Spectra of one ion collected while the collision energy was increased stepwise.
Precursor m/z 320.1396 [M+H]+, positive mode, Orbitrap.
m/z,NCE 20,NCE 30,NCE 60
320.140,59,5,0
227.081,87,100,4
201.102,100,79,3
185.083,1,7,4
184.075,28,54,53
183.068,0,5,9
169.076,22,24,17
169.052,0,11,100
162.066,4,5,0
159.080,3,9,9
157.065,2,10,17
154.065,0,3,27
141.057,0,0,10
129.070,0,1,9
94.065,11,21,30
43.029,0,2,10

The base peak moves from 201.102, C12H13N2O+, at the lowest energy to 169.052, C11H7NO+, at the highest.
Determine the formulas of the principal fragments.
227.081 C13H11N2O2+, 201.102 C12H13N2O+, 184.075 C12H10NO+, 169.076 C11H9N2+, 169.052 C11H7NO+, 157.065 C11H9O+, 154.065 C11H8N+, 94.065 C6H8N+
What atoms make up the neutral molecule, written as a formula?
C19H17N3O2
Which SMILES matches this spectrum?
COc1ccc2ccccc2c1C=NNC(=O)Nc1ccccc1
State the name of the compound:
2-methoxy-1-naphthaldehyde N-phenylsemicarbazone
